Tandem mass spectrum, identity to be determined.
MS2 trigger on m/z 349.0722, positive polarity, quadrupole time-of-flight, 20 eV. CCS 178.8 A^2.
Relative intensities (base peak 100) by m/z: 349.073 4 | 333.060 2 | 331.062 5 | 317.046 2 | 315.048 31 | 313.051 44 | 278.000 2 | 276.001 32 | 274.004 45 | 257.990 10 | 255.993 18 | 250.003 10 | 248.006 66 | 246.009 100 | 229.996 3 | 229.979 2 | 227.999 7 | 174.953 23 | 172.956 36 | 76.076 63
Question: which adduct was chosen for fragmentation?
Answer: [M+H]+
Question: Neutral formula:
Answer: C14H18Cl2N2O4
Question: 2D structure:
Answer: CC(O)CNC(=O)C(NC(=O)c1cc(Cl)ccc1Cl)C(C)O
Question: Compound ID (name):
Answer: 2-[(2,5-dichlorophenyl)formamido]-3-hydroxy-N-[(2S)-2-hydroxypropyl]butanamide
